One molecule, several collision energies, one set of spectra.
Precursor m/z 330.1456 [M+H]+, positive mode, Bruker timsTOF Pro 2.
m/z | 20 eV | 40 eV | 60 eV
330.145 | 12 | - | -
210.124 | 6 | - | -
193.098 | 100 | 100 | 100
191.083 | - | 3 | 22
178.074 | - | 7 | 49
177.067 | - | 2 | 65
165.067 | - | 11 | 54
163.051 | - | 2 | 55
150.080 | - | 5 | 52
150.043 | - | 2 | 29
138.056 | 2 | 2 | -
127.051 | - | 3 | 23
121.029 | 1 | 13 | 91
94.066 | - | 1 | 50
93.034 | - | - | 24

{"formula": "C17H19N3O4", "smiles": "COc1cnc(C2(NC(=O)c3ccccc3O)CCCC2)[nH]c1=O"}
